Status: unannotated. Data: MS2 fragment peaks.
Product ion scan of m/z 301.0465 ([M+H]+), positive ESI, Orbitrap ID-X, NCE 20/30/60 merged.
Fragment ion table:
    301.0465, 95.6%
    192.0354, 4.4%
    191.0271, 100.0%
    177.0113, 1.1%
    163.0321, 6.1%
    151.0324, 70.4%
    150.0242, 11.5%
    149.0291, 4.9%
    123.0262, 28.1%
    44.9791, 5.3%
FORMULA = C15H12N2OS2
SMILES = O=C(CSc1ccccc1)Nc1ccc2scnc2c1
